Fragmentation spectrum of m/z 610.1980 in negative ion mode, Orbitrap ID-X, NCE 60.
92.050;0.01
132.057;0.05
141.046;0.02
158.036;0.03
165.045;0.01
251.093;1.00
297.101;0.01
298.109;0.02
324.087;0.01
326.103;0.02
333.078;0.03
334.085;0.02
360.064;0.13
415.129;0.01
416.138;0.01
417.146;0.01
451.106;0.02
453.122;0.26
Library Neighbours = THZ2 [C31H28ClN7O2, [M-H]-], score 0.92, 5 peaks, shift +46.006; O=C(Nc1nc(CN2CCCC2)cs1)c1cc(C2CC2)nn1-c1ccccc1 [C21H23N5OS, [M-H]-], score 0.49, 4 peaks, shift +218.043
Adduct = [M+HCOO]-
Formula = C31H28ClN7O2
Fragments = 453.122 C25H18ClN6O-
Smiles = c1(Cl)cnc(Nc2cccc(NC(=O)c3ccc(NC(=O)C=CCN(C)C)cc3)c2)nc1-c1c[nH]c2ccccc12
Name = THZ1
